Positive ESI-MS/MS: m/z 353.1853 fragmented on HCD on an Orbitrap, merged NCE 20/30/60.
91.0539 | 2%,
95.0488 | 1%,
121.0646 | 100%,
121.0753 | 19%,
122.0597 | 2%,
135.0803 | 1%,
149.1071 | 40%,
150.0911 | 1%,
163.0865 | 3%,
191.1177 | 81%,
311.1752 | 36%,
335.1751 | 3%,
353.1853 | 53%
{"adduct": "[M+H]+", "candidate_formulas": "C13H25F5N2O3 (-1.4 ppm), C21H24N2O3 (-1.9 ppm), C13H26ClFN6O2 (-2.7 ppm), C14H30ClN4O2P (-4.2 ppm), C15H30Cl2N4O (-4.7 ppm); 24 CHNOPSFCl formulas within 5 ppm", "formula": "C21H24N2O3", "rdbe": "11", "smiles": "COc1ccc(CCC(=O)Nc2ccc3c(c2)N(C(C)=O)CCC3)cc1"}
